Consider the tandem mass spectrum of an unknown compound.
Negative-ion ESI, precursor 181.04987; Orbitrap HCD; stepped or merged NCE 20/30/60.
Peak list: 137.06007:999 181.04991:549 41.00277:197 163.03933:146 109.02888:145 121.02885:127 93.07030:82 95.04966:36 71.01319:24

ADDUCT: [M-H]-
PRECURSOR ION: C9H9O4-
NEUTRAL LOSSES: H2O (water) to 163.03933, CO2 (carbon dioxide) to 137.06007, C2H4O2 (acetic acid) to 121.02885
FORMULA: C9H10O4
CLASS: Phenylpropanoids and polyketides > Phenylpropanoic acids
GROUPS: carboxylic acid, phenol, benzene ring
SMILES: O=C(O)CCc1ccc(O)cc1O
NAME: 3-(2,4-Dihydroxyphenyl)propanoic acid
